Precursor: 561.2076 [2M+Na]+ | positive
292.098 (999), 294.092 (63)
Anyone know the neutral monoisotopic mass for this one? 269.1086. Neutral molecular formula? C13H19NO3S. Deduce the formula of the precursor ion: C26H38N2NaO6S2+. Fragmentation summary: 292.098 C13H19NNaO3S+. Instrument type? Bruker timsTOF Pro 2. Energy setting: 20 eV. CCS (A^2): 234.5.
